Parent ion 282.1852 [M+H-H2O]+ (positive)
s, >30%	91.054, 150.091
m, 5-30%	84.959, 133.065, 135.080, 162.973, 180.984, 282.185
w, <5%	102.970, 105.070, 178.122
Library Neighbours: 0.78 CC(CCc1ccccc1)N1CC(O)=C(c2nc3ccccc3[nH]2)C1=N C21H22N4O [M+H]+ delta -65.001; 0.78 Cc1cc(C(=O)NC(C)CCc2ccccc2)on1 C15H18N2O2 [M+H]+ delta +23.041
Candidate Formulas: C19H25NO2 (-0.1 ppm), C11H27ClFN5O (-1.1 ppm), C9H23F2N7O2 (+1.2 ppm); 9 CHNOPSFCl formulas within 5 ppm
Formula: C19H25NO2
Fragments: 150.091 C9H12NO+; 135.080 C9H11O+; 133.065 C9H9O+; 105.070 C8H9+; 91.054 C7H7+
Class: Benzenoids > Benzene and substituted derivatives > Phenylpropanes
Smiles: CC(CCc1ccccc1)NC(C)C(O)c1ccc(O)cc1
Name: Lopac-N-153
Instrument: Orbitrap ID-X
Collision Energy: NCE 30%
